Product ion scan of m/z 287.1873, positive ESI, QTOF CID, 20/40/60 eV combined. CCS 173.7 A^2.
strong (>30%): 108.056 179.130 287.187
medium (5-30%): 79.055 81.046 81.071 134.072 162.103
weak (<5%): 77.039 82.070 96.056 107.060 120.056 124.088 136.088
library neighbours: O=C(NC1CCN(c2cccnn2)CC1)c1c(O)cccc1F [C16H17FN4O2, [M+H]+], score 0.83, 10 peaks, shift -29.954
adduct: [M+H]+
candidate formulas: C8H24ClFN8 (+1.3 ppm), C16H22N4O (+2.3 ppm), C14H27N2O2P (-3.5 ppm), C9H19FN10 (+7.7 ppm), C13H26N4OS (-9.5 ppm); 11 CHNOPSFCl formulas within 10 ppm
formula: C16H22N4O
fragments: 179.130 C9H15N4+; 162.103 C9H12N3+; 108.056 C5H6N3+
smiles: O=C(NC1CCN(c2cccnn2)CC1)C1CC1C1CC1
